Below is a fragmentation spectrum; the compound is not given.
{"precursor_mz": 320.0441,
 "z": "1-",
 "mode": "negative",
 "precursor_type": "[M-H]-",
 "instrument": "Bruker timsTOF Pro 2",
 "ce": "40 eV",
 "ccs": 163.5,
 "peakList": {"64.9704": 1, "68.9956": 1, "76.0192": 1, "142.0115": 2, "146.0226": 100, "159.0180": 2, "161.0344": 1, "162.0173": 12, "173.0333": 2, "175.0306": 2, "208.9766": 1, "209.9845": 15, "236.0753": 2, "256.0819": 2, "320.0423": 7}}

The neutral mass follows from [M-H]- as 320.0441 + 1.0073 = 321.0514 Da.
Formula: C10H10F3N5O2S, +2.0 ppm, RDBE 7 (one of 76 candidates at 10 ppm).
The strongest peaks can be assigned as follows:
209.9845 C6H3F3NO2S-, loss of C4H6N4
146.0226 C6H3F3N-, loss of C4H6N4O2S
Observed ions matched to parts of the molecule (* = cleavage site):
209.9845 *S(=O)(=O)c1ccc(C(F)(F)F)nc1
146.0226 *c1ccc(C(F)(F)F)nc1
Result: N-[(4-methyl-4H-1,2,4-triazol-3-yl)methyl]-6-(trifluoromethyl)pyridine-3-sulfonamide | C10H10F3N5O2S | Cn1cnnc1CNS(=O)(=O)c1ccc(C(F)(F)F)nc1
